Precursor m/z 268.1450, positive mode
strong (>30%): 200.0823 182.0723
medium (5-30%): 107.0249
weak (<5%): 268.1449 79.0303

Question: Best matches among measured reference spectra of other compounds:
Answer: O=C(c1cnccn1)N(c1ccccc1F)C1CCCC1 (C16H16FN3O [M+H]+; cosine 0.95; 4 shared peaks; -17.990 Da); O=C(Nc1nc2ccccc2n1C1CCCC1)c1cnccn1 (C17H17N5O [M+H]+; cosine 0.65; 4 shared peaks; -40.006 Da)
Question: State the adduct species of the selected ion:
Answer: [M+H]+
Question: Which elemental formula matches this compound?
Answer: C16H17N3O
Question: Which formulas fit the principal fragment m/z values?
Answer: 200.0823 C11H10N3O+; 182.0723 C11H8N3+; 107.0249 C5H3N2O+; 79.0303 C4H3N2+
Question: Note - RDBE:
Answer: 10
Question: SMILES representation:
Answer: n1ccnc(C(=O)N(c2ccccc2)C2CCCC2)c1
Question: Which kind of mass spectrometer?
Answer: Bruker timsTOF Pro 2
Question: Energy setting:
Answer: 20 eV
Question: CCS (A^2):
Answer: 158.7
